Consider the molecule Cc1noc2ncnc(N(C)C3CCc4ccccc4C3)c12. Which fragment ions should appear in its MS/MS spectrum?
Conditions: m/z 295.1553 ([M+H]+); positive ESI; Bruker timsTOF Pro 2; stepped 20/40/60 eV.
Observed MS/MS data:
91.0544 698; 109.0400 108; 115.0546 129; 116.0623 167; 129.0703 122; 131.0860 728; 138.0669 236; 165.0778 506; 251.1184 134; 262.0976 197; 264.1138 533; 295.1561 999
